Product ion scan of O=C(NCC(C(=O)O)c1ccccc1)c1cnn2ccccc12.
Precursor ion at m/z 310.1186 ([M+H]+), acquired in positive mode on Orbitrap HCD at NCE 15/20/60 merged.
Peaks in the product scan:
s (above 30% of base peak):
145.0395
m (5-30%):
163.0503 117.0445 310.1190
w (below 5%):
292.1086 135.0551 90.0336 129.1022
